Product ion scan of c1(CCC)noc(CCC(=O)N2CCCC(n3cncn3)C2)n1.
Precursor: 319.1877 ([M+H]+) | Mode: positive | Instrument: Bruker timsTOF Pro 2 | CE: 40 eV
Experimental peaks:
Peak m/z,Int.,ion
84.0818,1.00,C5H10N+
85.0772,0.94,C4H9N2+
86.0606,0.16,C4H8NO+
96.0820,0.06,C6H10N+
97.0769,0.10,C5H9N2+
100.0400,0.06,
111.0556,0.12,C5H7N2O+
124.0758,0.03,C7H10NO+
125.0354,0.67,C5H5N2O2+
138.0920,0.17,C8H12NO+
139.0874,0.72,C7H11N2O+
166.0869,0.07,
167.0827,0.23,C8H11N2O2+
